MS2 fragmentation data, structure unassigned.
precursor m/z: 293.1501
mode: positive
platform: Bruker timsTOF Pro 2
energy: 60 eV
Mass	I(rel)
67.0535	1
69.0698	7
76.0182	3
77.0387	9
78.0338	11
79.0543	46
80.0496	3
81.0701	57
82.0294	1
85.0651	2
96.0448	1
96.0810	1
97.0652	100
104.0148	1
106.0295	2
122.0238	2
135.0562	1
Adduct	[M+H]+
Formula	C15H20N2O4
Smiles	CCOC(=O)c1ccc(C(=O)NCC2CCCOC2)nc1
